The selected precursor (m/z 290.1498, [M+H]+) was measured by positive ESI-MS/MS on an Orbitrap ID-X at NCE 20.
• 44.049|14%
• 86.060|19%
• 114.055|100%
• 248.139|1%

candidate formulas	C13H21F2N3S (+0.3 ppm), C15H19N3O3 (-0.4 ppm), C10H20ClN7O (+2.6 ppm), C12H20FN3O4 (-4.4 ppm); 12 CHNOPSFCl formulas within 5 ppm
formula	C15H19N3O3
fragments	114.055 C5H8NO2+; 86.060 C4H8NO+; 44.049 C2H6N+
smiles	N(C)(CC(=O)N1c2ccccc2NC(=O)CC1C)C(C)=O
